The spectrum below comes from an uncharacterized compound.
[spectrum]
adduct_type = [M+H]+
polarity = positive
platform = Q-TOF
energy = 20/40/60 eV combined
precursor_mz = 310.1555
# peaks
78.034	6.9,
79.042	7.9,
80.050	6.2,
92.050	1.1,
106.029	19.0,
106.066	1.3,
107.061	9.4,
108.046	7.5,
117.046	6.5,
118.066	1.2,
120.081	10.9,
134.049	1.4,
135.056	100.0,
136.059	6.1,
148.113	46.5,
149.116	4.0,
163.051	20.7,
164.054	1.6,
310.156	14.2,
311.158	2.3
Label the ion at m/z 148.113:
C10H14N+
Product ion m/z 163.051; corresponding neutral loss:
C10H13N
Formula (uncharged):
C18H19N3O2
Molecular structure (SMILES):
CC1CCN(C(=O)CNC(=O)c2cccnc2)c2ccccc21
What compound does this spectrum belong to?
N-[2-(4-methyl-1,2,3,4-tetrahydroquinolin-1-yl)-2-oxoethyl]pyridine-3-carboxamide
